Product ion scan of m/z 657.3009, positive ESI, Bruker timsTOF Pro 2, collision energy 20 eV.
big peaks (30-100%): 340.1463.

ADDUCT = [2M+Na]+
FORMULA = C17H23N3OS
FRAGMENTS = 340.1463 C17H23N3NaOS+
